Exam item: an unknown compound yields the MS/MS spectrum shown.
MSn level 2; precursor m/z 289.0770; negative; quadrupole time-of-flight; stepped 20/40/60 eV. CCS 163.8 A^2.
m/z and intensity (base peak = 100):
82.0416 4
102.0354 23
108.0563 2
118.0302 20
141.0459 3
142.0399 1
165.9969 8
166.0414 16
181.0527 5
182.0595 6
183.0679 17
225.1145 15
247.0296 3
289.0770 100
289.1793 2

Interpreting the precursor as [M-H]- gives M = 289.0770 + 1.0073, i.e. 290.0843 Da.
Note: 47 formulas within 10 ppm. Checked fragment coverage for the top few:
C13H14N4O2S +1.8 ppm, 100%
C12H16ClFN2O3 +3.2 ppm, 85%
C11H19N2O3PS -3.9 ppm, 97%
C12H19ClN2O2S -4.5 ppm, 89%
C14H15N2O3P +7.7 ppm, 88%
Selected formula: C13H14N4O2S (error +1.8 ppm, RDBE 9).
Product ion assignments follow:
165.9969 C7H4NO2S-, loss of C6H9N3
102.0354 C7H4N-, loss of C6H9N3O2S
82.0416 C3H4N3-, loss of C10H9NO2S
Product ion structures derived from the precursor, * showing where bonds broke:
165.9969 *S(=O)(=O)c1ccc(C#N)cc1
102.0354 *c1ccc(C#N)cc1
82.0416 *Nc1ccnn1*
The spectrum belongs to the C13H14N4O2S compound CC(C)n1nccc1NS(=O)(=O)c1ccc(C#N)cc1.
